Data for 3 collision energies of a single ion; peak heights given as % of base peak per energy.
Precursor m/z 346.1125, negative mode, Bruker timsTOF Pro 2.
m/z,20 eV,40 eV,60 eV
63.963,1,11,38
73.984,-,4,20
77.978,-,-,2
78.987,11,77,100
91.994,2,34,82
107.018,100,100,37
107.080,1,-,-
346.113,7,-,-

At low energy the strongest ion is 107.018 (C3H7O2S-), but at high energy 78.987 (CH3O2S-) outgrows it.
ADDUCT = [M-H]-
FRAGMENTS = 107.018 C3H7O2S-; 91.994 C2H4O2S-; 78.987 CH3O2S-; 73.984 C2H2OS-; 63.963 O2S-
FORMULA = C18H21NO4S
SMILES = CC(NC(=O)C(C)S(C)(=O)=O)c1ccc(Oc2ccccc2)cc1
